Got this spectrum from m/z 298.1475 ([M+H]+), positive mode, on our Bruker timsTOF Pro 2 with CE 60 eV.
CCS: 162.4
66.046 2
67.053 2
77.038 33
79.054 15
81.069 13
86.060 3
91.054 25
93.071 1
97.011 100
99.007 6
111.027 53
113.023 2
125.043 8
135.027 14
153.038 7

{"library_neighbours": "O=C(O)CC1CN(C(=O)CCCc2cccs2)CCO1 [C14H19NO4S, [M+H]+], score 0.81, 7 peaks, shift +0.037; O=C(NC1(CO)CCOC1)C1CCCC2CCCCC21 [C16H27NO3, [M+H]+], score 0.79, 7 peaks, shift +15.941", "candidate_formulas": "C15H23NO3S (+1.2 ppm), C12H22ClF2N3O (-5.8 ppm), C11H25ClN3O2P (+9.9 ppm); 21 CHNOPSFCl formulas within 10 ppm", "formula": "C15H23NO3S", "fragments": "111.027 C6H7S+, 97.011 C5H5S+, 77.038 C6H5+", "smiles": "O=C(CCCc1cccs1)NC1(CCO)CCOCC1"}
